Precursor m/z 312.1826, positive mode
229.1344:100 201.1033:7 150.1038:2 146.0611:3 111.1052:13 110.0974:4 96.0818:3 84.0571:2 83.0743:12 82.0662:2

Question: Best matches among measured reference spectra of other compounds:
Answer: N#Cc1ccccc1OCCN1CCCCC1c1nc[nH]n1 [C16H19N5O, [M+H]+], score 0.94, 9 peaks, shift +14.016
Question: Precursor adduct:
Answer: [M+H]+
Question: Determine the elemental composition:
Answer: C17H21N5O
Question: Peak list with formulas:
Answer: 229.1344 C14H17N2O+; 111.1052 C7H13N+; 83.0743 C5H9N+
Question: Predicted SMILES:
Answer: Cc1nc(C2CCCCN2CCOc2ccccc2C#N)n[nH]1
Question: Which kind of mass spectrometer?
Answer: Bruker timsTOF Pro 2
Question: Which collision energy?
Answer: 40 eV
Question: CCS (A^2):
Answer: 171.3
